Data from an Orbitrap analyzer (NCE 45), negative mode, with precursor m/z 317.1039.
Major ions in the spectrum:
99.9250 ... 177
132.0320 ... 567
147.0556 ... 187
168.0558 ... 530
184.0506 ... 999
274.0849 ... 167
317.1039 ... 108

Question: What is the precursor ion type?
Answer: [M-H]-
Question: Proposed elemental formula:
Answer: C18H14N4O2
Question: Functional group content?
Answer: methoxy; benzene ring; pyrazole
Question: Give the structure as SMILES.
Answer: COc1ccccc1-c1noc(-c2cc(-c3ccccc3)n[nH]2)n1
